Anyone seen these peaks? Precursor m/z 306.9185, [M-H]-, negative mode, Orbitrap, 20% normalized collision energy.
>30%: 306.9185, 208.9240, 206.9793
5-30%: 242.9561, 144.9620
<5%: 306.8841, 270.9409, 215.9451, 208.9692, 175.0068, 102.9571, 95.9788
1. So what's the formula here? C9H6Cl2N2O2S2
2. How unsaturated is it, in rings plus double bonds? 7
3. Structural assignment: O=S(=O)(Nc1nccs1)c1cc(Cl)ccc1Cl
4. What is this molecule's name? 2,5-dichloro-N-(1,3-thiazol-2-yl)benzenesulfonamide
